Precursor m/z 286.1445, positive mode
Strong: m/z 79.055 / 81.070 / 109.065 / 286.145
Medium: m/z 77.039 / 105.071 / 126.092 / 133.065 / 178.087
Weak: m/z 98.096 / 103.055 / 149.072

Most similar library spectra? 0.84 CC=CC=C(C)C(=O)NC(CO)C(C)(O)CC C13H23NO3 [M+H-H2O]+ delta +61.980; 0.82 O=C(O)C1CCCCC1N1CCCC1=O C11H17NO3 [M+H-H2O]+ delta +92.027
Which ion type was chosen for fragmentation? [M+H-NH3]+
What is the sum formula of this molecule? C17H22N2O3
Any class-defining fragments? 77.039 = phenyl
Structure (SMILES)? O1CCC(C(=O)NC2CCCCC2C(N)=O)c2ccccc21
Annotated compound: N-(2-carbamoylcyclohexyl)-3,4-dihydro-2H-1-benzopyran-4-carboxamide
Which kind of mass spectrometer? Bruker timsTOF Pro 2
Which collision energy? 20/40/60 eV combined
CCS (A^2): 166.4
